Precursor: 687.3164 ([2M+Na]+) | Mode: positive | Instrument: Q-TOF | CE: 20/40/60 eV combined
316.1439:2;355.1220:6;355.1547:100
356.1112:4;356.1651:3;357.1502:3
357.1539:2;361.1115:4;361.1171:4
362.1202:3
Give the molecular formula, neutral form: C17H21FN4O2
